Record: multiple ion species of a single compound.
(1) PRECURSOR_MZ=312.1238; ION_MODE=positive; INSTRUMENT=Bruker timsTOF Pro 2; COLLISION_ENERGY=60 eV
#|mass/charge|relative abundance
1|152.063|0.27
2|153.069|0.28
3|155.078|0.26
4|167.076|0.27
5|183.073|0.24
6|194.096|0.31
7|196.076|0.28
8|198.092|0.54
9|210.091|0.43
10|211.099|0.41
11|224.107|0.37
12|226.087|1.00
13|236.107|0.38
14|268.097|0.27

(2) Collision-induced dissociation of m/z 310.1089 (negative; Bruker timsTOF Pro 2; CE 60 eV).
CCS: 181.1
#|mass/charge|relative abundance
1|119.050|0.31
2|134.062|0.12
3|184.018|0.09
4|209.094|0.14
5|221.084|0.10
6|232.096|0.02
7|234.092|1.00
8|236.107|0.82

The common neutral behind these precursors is 311.1165 from 312.1238 as [M+H]+, 311.1162 from 310.1089 as [M-H]-.
formula: C18H17NO4
fragments: from the [M-H]- precursor, 236.107 C16H14NO-; 234.092 C16H12NO-; 209.094 C15H13O-; 134.062 C8H8NO-; 119.050 C8H7O-
smiles: O=C(O)C1CCOC1c1cncc(-c2cccc3c2OCC3)c1
